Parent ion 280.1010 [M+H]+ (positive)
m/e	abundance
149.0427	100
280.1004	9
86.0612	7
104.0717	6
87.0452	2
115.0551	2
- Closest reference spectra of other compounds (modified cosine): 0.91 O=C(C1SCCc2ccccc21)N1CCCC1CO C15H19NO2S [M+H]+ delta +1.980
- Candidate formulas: C11H18FNO4S (-1.2 ppm), C14H17NO3S (+2.9 ppm), C11H16ClF2N3O (-4.6 ppm), C10H17NO8 (-6.1 ppm); 24 CHNOPSFCl formulas within 10 ppm
- What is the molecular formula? C14H17NO3S
- Proposed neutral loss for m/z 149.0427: C5H9NO3
- Substructures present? carboxylic acid, amide, thioether, benzene ring
- 2D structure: O=C(O)CCCNC(=O)C1SCCc2ccccc21
- Instrument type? Bruker timsTOF Pro 2
- Energy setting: 20 eV
- CCS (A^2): 158.8
